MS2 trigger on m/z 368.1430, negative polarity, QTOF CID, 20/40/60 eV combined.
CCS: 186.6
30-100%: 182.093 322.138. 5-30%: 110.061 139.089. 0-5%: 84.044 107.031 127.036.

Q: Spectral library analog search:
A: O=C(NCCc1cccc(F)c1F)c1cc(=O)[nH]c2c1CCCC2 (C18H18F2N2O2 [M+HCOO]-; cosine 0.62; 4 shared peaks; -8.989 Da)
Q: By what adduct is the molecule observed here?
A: [M+HCOO]-
Q: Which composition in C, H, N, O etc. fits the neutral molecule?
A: C16H19F2N3O2
Q: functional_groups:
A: amide, urea, benzene ring, aryl fluoride
Q: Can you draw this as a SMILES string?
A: O=C(NC1CN(C(=O)NCCc2cc(F)ccc2F)C1)C1CC1
